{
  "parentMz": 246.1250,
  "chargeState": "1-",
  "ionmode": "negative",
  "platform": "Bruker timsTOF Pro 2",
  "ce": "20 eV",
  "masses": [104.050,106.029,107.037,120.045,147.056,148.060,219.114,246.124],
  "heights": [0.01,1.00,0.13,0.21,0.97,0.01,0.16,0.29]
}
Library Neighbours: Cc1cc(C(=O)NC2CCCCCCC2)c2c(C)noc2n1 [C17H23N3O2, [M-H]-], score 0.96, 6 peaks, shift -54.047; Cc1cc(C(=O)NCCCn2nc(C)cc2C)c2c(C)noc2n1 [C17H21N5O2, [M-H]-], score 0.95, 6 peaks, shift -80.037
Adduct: [M-H]-
Formula: C13H17N3O2
Groups: amide, pyridine
Smiles: Cc1cc(C(=O)NCC(C)C)c2c(C)noc2n1
